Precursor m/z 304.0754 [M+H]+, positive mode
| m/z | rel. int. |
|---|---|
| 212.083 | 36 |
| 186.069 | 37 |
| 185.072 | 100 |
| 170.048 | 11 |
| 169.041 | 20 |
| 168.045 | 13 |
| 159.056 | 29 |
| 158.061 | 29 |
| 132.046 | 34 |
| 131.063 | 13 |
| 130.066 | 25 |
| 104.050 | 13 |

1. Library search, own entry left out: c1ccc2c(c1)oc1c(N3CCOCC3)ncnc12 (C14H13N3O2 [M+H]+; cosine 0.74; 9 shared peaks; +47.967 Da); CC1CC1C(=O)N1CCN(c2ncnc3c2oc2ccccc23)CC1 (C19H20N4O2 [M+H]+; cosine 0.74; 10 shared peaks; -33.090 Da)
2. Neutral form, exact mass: 303.0678
3. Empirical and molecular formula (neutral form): C14H13N3O3S
4. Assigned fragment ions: 212.083 C12H10N3O+, 170.048 C10H6N2O+, 169.041 C10H5N2O+
5. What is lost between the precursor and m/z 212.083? C2H4O2S
6. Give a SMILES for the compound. O=S1(=O)CCC(Nc2ncnc3c2oc2ccccc23)C1
7. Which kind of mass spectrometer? Bruker timsTOF Pro 2
8. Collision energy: 60 eV
9. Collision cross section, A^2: 169.6
